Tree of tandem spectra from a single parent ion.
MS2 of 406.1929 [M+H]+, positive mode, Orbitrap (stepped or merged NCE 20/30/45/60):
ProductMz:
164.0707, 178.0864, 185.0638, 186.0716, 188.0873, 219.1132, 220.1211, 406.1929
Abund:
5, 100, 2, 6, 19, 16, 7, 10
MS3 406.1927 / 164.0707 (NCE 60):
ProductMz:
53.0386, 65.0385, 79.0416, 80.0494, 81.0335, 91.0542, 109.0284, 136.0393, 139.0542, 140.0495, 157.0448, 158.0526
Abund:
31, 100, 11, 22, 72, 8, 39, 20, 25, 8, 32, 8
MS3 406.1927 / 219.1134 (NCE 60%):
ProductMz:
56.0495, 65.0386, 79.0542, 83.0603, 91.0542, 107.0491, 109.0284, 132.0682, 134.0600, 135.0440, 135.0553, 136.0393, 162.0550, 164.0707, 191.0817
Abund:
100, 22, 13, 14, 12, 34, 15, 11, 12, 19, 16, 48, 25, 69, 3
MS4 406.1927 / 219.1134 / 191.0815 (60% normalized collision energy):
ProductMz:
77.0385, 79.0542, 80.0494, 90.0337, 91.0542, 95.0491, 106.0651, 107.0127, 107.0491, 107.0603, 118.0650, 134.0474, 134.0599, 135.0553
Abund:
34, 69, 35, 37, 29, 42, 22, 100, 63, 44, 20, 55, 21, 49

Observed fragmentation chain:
C24H25FN3O2+, minus C15H15FN2 gives C9H10NO2+
C24H25FN3O2+, minus C12H10FN gives C12H15N2O2+, minus C2H4 gives C10H11N2O2+
1. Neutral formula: C24H24FN3O2
2. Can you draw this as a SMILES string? c1ncc(-c2ccc(F)cc2)cc1CN1CCN(c2cccc3c2OCCO3)CC1
3. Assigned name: Adoprazine
